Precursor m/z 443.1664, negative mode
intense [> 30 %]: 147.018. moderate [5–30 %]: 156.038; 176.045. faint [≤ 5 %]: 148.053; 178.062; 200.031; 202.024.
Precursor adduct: [M+HCOO]-
Candidate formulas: C17H21F3N6O2 (+1.0 ppm), C18H30Cl2F2N2O (-5.3 ppm), C19H24F2N2O5 (+7.2 ppm); 116 CHNOPSFCl formulas within 10 ppm
What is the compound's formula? C17H21F3N6O2
Give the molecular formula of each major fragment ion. 176.045 C6H5F3N3-; 147.018 C5H2F3N2-
Identify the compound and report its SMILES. CC(C)n1cc(C2OCCC2NC(=O)NCc2cnc(C(F)(F)F)nc2)cn1
Instrument: Bruker timsTOF Pro 2
Which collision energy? 60 eV
Collision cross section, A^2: 201.5
